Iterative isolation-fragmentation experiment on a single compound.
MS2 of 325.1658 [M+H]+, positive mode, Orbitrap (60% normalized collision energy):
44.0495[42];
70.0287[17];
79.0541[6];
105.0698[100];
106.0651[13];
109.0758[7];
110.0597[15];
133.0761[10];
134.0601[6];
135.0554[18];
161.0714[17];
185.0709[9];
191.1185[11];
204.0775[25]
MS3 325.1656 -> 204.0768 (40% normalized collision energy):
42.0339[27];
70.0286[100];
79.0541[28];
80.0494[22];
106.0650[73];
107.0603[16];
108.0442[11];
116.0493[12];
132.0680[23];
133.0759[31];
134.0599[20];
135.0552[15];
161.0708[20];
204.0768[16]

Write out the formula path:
C18H21N4O2+ -(C8H11N)-> C10H10N3O2+
formula: C18H20N4O2
smiles: O=C(NCCc1ccccc1)NCCn1cc(-c2ccco2)cn1
